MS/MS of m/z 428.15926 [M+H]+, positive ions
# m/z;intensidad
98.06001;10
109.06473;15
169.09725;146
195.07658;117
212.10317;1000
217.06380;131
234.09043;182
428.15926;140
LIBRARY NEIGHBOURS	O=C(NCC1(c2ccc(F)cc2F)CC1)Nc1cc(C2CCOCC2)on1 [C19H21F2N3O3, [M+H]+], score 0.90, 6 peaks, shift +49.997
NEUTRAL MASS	427.1519
FORMULA	C20H21F4N3O3
FRAGMENTS	234.09043 C11H12F4N+; 217.06380 C11H9F4+; 212.10317 C9H14N3O3+; 195.07658 C9H11N2O3+; 169.09725 C8H13N2O2+
SMILES	O=C(NCC1(c2cc(F)cc(C(F)(F)F)c2)CC1)Nc1cc(C2CCOCC2)on1
INSTRUMENT	Orbitrap ID-X
COLLISION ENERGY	NCE 20
